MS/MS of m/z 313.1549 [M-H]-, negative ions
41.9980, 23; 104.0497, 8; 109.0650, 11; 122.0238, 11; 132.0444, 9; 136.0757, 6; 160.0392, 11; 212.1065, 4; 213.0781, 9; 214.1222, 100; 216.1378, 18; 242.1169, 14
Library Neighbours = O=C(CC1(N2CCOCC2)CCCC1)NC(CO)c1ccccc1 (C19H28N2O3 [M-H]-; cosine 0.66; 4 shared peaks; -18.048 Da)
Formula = C18H22N2O3
Fragments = 216.1378 C14H18NO-, 214.1222 C14H16NO-, 41.9980 CNO-
Smiles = N#CCCN(Cc1ccccc1)C(=O)C1CCCCC1C(=O)O
Instrument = Orbitrap ID-X
Collision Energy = NCE 60%
